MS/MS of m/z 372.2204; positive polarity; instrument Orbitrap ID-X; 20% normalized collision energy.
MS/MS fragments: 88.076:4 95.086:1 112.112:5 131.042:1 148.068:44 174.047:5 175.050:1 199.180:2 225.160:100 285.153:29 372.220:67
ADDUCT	[M+H]+
CANDIDATE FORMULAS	C17H27F2N5O2 (-0.4 ppm), C22H30ClN3 (+0.8 ppm), C13H34N5O3PS (+3.0 ppm); 20 CHNOPSFCl formulas within 5 ppm
FORMULA	C17H27F2N5O2
PRECURSOR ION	C17H28F2N5O2+
FRAGMENTS	285.153 C13H19F2N4O+; 225.160 C12H21N2O2+; 148.068 C5H8F2N3+
SMILES	O=C(NCc1nccn1C(F)F)NCC1(N2CCOCC2)CCCCC1
